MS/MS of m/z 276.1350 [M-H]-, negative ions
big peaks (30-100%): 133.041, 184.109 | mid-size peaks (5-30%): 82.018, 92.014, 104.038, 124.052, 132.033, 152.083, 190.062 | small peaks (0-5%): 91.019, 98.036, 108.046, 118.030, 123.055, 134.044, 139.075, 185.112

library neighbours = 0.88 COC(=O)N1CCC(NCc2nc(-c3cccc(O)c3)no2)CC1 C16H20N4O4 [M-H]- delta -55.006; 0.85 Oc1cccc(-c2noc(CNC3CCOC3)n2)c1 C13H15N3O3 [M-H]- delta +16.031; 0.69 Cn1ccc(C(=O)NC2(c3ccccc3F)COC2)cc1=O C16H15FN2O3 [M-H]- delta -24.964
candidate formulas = C14H19N3O3 (-1.3 ppm), C9H20ClN7O (+1.8 ppm), C8H20N7O2P (+2.4 ppm), C9H19F4N3O2 (+3.4 ppm), C13H24ClNO3 (-7.9 ppm); 11 CHNOPSFCl formulas within 10 ppm
formula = C14H19N3O3
fragments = 184.109 C8H14N3O2-, 133.041 C7H5N2O-, 124.052 C5H6N3O-
smiles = CCC(COC)NCc1nc(-c2cccc(O)c2)no1
name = 3-(5-{[(1-methoxybutan-2-yl)amino]methyl}-1,2,4-oxadiazol-3-yl)phenol
instrument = Bruker timsTOF Pro 2
collision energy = 40 eV
ccs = 173.2
